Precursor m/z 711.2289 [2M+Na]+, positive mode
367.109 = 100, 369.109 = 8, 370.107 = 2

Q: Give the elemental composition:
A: C18H20N2O3S
Q: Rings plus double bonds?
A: 10
Q: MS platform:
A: Bruker timsTOF Pro 2
Q: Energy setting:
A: 20 eV
Q: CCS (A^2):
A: 251.8
